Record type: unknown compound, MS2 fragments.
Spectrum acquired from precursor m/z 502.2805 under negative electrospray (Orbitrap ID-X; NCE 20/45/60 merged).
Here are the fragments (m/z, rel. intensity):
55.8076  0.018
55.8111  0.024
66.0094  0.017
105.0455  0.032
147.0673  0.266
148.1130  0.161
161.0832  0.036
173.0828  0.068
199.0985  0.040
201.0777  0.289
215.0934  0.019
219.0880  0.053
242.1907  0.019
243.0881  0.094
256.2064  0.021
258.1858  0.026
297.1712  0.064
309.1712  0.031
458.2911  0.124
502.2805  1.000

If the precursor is [M-H]-, then M = 502.2805 + 1.0073 = 503.2878 Da.
Filtering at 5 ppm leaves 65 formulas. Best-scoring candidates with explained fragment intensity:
C23H38N9O2P -1.7 ppm, 97%
C24H38ClN9O -2.0 ppm, 88%
C29H37N5O3 -3.7 ppm, 97%
Candidate C29H37N5O3 preferred (-3.7 ppm, RDBE 14); candidates such as C23H38N9O2P achieve the same coverage only with more heteroatom kinds.
The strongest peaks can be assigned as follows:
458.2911 C28H36N5O-, loss of carbon dioxide (CO2)
297.1712 C17H21N4O-, loss of C12H15NO2
243.0881 C12H11N4O2-, loss of C17H25NO
219.0880 C10H11N4O2-, loss of C19H25NO
201.0777 C10H9N4O-, loss of C19H27NO2
199.0985 C11H11N4-, loss of C18H25NO3
173.0828 C9H9N4-, loss of C20H27NO3
148.1130 C10H14N-, loss of C19H22N4O3
147.0673 C7H7N4-, loss of C22H29NO3
The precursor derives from Filibuvir (C29H37N5O3), SMILES CCc1cc(CCC2(C3CCCC3)CC(O)=C(Cc3nc4nc(C)cc(C)n4n3)C(=O)O2)cc(CC)n1.
